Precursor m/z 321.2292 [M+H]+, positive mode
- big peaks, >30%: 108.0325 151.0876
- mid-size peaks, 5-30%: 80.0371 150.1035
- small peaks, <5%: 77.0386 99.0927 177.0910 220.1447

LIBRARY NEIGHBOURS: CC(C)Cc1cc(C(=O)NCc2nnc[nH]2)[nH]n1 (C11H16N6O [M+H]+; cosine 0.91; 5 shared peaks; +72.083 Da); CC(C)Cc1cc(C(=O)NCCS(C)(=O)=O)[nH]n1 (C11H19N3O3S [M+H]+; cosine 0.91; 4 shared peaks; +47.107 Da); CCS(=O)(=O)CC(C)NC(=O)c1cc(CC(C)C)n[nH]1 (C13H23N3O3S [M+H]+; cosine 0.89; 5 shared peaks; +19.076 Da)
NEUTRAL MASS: 320.2212
FORMULA: C17H28N4O2
SMILES: CC(C)Cc1cc(C(=O)N2CCN(CC3CCOC3)CC2)[nH]n1
INSTRUMENT: Bruker timsTOF Pro 2
COLLISION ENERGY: 60 eV
CCS: 186.4
